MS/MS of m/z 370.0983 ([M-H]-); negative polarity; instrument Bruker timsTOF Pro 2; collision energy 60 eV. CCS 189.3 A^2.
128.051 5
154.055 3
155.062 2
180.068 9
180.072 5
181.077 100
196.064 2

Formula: C17H17N5O3S
Rdbe: 12
Groups: amide; sulfone; benzene ring; pyridine
Smiles: Cc1c(C(=O)NC2CCS(=O)(=O)C2)nnn1-c1cccc2ncccc12
